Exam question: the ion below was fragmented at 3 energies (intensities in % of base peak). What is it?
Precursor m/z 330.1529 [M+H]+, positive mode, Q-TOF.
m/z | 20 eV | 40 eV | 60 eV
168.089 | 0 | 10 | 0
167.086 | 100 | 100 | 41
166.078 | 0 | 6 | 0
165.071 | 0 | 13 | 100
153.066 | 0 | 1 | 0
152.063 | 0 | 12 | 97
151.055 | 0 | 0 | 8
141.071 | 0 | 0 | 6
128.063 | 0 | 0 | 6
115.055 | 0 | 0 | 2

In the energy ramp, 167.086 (C13H11+) starts as the base peak and 165.071 (C13H9+) ends as it.
fragments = 167.086 C13H11+, 165.071 C13H9+
formula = C19H23NO2S
smiles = CS(=O)(=O)C1CCCN(C(c2ccccc2)c2ccccc2)C1
